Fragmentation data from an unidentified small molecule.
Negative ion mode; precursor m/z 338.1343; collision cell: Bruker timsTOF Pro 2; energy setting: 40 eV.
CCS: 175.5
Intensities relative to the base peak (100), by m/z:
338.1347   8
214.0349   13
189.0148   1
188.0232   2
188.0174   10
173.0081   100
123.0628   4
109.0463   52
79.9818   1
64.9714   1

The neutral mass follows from [M-H]- as 338.1343 + 1.0073 = 339.1416 Da.
Elemental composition C16H22FN3O2S (-0.3 ppm, RDBE 7), picked from 50 formulas within 10 ppm.
My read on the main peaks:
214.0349 C9H9FNO2S-, loss of C7H12N2
173.0081 C7H6FO2S-, loss of C9H15N3
109.0463 C7H6F-, loss of C9H15N3O2S
The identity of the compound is Cc1ccc(F)cc1S(=O)(=O)NC(C)Cc1c(C)nn(C)c1C, formula C16H22FN3O2S.
Stereochemistry: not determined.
